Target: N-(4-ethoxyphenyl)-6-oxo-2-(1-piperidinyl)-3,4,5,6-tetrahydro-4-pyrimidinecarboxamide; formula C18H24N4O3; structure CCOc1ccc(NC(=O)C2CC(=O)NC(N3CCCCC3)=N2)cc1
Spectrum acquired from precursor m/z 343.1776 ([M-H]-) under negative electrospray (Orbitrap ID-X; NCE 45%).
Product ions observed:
m/z 107.037, Int. 100 / m/z 41.003, Int. 59 / m/z 178.098, Int. 56 / m/z 180.113, Int. 42 / m/z 136.076, Int. 40 / m/z 134.024, Int. 29 / m/z 216.066, Int. 28 / m/z 343.177, Int. 28 / m/z 41.014, Int. 24 / m/z 126.103, Int. 23 / m/z 314.137, Int. 21 / m/z 206.092, Int. 21 / m/z 256.108, Int. 16 / m/z 205.085, Int. 12 / m/z 96.008, Int. 7 / m/z 258.087, Int. 6 / m/z 152.119, Int. 6 / m/z 41.998, Int. 4 / m/z 188.071, Int. 4 / m/z 191.082, Int. 4
